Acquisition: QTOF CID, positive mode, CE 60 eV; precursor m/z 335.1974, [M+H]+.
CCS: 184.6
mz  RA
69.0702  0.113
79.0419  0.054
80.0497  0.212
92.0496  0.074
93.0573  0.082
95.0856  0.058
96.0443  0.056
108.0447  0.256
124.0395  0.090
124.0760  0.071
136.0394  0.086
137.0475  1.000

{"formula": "C18H26N2O4", "smiles": "COc1ccc(NC(=O)CC2CCCC(C)C2)cc1OCC(N)=O"}
